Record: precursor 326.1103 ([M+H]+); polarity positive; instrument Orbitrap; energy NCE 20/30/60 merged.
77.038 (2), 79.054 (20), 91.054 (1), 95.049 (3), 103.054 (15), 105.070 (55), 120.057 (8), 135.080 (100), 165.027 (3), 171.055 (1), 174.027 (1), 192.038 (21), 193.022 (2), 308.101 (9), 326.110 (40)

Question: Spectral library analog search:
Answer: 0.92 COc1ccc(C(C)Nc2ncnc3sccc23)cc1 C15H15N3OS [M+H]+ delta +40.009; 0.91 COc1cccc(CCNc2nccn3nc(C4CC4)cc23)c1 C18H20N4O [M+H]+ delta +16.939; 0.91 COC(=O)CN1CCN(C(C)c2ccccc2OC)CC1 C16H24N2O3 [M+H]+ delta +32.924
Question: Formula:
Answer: C15H14F3N3O2
Question: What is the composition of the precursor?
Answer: C15H15F3N3O2+
Question: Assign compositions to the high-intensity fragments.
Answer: 192.038 C6H5F3N3O+; 135.080 C9H11O+; 105.070 C8H9+; 103.054 C8H7+; 79.054 C6H7+
Question: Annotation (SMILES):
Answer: C(F)(F)(F)c1ccnc(C(=O)NCCc2cccc(OC)c2)n1
